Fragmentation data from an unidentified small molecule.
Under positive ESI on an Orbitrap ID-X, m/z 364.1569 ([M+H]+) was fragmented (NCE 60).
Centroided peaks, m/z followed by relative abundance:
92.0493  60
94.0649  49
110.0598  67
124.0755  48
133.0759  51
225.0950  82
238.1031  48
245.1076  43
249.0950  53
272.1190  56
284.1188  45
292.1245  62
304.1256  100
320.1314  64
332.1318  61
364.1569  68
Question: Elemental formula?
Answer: C20H18FN5O
Question: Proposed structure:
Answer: Cc1cccc(-c2[nH]ncc2-c2ccc(F)c(-c3cnn(CCO)c3)c2)n1
